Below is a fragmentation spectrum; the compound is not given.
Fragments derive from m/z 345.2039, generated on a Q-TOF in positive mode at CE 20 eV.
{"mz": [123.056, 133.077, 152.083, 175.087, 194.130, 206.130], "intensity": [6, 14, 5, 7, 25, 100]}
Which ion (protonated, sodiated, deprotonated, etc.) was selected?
[M+H]+
Chemical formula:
C17H24N6O2
Canonical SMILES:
Cc1cc(C(=O)NCC2CCC(=O)N(C)C2c2cnn(C)c2)nn1C
